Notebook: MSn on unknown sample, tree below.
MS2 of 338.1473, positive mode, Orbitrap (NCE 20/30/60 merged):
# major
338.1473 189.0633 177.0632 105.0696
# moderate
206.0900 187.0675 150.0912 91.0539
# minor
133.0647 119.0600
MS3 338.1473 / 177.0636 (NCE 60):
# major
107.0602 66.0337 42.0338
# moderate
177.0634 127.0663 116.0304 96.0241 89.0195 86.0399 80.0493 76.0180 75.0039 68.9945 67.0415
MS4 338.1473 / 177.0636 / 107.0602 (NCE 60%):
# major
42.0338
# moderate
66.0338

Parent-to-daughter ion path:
C17H19F3N3O+, minus C10H11NO gives C7H8F3N2+, minus CHF3 gives C6H7N2+
Adduct	[M+H]+
Formula	C17H18F3N3O
Smiles	c1ccccc1CCC(=O)NCCc1nc(C)cc(C(F)(F)F)n1
